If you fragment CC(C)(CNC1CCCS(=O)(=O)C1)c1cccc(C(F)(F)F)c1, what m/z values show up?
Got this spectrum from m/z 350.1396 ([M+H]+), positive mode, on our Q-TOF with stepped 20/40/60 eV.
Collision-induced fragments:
350.1400	797
201.0889	37
173.0575	51
159.0418	1000
153.0513	30
150.0586	191
133.0353	132
124.0511	23
109.0452	108
Collision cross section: 177.1
